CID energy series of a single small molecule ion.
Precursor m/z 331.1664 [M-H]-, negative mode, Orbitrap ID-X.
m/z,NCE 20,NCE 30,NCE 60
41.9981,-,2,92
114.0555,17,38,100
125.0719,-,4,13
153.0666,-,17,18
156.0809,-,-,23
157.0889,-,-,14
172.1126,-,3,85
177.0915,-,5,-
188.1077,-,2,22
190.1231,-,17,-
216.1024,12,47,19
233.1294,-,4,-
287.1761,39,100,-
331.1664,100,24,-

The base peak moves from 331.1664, C18H23N2O4-, at the lowest energy to 114.0555, C5H8NO2-, at the highest.
What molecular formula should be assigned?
C18H24N2O4
Can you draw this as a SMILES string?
CC(C)(C)c1ccc(C(=O)NCC(=O)NC(C(=O)O)C2CC2)cc1
